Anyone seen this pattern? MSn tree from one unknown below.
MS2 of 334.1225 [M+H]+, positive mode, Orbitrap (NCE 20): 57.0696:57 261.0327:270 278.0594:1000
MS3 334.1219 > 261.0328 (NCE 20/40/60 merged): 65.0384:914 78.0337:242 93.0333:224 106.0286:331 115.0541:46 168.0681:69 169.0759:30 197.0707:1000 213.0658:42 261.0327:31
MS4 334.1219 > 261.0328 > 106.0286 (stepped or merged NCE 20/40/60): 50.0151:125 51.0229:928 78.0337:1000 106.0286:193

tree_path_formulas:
C16H20N3O3S+ -(C4H11N)-> C12H9N2O3S+ -(C6H5NO2S)-> C6H4NO+
{"formula": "C16H19N3O3S", "smiles": "c1(NC(=O)c2ccncc2)ccc(S(=O)(=O)NC(C)(C)C)cc1", "name": "N-[4-(tert-butylsulfamoyl)phenyl]pyridine-4-carboxamide"}
